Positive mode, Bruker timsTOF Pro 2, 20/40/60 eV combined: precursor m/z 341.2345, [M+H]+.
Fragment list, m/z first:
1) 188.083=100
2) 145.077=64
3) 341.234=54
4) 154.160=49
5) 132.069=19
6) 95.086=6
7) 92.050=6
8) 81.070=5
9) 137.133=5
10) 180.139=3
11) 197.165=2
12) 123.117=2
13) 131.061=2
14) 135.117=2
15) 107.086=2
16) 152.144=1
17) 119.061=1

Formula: C20H28N4O
Groups: urea, benzene ring, pyrrolidine, imidazole
Smiles: CC1(C)CC2CC(C)(CN2C(=O)NCCc2nc3ccccc3[nH]2)C1
